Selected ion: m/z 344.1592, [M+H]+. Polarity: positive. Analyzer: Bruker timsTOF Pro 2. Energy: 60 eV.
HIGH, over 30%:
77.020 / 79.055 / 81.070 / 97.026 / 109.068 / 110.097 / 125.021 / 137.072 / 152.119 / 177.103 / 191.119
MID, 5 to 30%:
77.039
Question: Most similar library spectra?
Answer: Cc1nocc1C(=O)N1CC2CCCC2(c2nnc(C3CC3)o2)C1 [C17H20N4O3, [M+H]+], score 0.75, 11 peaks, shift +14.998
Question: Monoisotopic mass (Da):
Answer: 343.1508
Question: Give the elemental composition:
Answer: C16H20F3N3O2
Question: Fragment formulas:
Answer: 125.021 C4H4F3O+; 110.097 C7H12N+; 97.026 C3H4F3+; 81.070 C6H9+; 77.020 C3H3F2+
Question: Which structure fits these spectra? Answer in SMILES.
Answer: C1N(C(=O)CCC(F)(F)F)CC2CCCC12c1nnc(C2CC2)o1
